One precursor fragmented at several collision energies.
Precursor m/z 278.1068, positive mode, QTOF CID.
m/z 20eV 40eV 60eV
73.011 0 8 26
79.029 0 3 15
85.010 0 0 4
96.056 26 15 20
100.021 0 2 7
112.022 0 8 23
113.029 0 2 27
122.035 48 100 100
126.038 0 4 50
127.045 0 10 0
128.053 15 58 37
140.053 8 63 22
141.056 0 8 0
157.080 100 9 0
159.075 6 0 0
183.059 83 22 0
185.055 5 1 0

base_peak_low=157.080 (C7H13N2S+); base_peak_high=122.035 (C5H4N3O+)
Q: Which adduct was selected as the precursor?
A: [M+H]+
Q: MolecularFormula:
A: C12H15N5OS
Q: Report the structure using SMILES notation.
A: Cc1cnc(C(C)CNC(=O)Nc2cccnn2)s1
